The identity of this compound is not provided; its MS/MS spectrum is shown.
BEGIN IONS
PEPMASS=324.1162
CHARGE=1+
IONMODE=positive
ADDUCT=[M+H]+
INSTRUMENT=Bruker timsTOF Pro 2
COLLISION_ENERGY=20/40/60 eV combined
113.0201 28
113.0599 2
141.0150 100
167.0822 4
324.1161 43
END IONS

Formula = C15H15F2N3O3
Rdbe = 9
Groups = amide; benzene ring; aryl fluoride
Smiles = c1(C(=O)NCc2nnc(C3CCCOC3)o2)cccc(F)c1F
Name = 2,3-difluoro-N-{[5-(oxan-3-yl)-1,3,4-oxadiazol-2-yl]methyl}benzamide
